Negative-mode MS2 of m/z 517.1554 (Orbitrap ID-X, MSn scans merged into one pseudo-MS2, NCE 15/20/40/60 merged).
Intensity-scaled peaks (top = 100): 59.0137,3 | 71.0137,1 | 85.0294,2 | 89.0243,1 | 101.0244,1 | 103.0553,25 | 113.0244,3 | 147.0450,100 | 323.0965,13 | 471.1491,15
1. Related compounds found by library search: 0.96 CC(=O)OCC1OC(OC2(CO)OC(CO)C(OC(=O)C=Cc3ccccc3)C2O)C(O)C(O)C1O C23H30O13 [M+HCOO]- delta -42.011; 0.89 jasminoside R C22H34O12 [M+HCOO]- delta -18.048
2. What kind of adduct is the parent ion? [M+HCOO]-
3. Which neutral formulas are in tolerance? C21H28O12 (-1.9 ppm), C21H19F3N8O2 (-2.3 ppm), C12H31Cl2FN8O4S (+4.6 ppm); 166 CHNOPSFCl formulas within 5 ppm
4. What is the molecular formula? C21H28O12
5. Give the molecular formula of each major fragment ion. 471.1491 C21H27O12-; 147.0450 C9H7O2-; 103.0553 C8H7-
6. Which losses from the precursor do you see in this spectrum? CH2O2 (formic acid from the adduct) to 471.1491
7. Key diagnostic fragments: 113.0244 = hexuronic-acid or hexose ring fragment; 59.0137 = acetate or sugar cross-ring ion
8. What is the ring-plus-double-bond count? 8
9. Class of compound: Cinnamic acids and derivatives / Cinnamic acid esters
10. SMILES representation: O=C(C=Cc1ccccc1)OC1C(CO)OC(CO)(OC2OC(CO)C(O)C(O)C2O)C1O
